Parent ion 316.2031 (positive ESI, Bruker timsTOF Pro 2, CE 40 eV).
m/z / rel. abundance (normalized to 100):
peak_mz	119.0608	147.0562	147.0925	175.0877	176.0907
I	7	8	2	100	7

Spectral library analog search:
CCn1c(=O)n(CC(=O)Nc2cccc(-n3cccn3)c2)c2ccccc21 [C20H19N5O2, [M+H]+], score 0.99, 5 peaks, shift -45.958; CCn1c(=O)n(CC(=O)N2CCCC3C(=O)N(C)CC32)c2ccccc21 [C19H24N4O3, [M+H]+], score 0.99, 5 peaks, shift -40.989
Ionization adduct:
[M+H]+
Based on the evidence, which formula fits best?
C18H25N3O2
Which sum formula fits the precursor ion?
C18H26N3O2+
Main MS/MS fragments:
175.0877 C10H11N2O+, 147.0562 C8H7N2O+, 119.0608 C7H7N2+
Sum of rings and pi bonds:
8
Identify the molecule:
1-ethyl-3-{2-oxo-2-[2-(propan-2-yl)pyrrolidin-1-yl]ethyl}-2,3-dihydro-1H-1,3-benzodiazol-2-one
Top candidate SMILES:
CCn1c(=O)n(CC(=O)N2CCCC2C(C)C)c2ccccc21
